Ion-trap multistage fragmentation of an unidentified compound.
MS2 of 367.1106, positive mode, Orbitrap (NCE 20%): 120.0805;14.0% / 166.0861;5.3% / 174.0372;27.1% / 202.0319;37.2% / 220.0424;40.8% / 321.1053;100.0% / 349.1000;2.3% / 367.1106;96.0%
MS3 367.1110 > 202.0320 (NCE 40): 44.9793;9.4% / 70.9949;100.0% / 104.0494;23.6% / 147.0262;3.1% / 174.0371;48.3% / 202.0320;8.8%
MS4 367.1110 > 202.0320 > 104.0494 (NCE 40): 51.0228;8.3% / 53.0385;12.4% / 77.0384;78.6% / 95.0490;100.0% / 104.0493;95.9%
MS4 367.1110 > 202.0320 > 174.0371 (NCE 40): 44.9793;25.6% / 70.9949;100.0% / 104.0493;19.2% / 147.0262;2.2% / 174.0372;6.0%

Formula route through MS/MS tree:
C20H19N2O3S+ -(C9H11NO2)-> C11H8NOS+ -(CO)-> C10H8NS+
ADDUCT: [M+H]+
FORMULA: C20H18N2O3S
SMILES: n1c(CC(=O)NC(Cc2ccccc2)C(=O)O)csc1-c1ccccc1
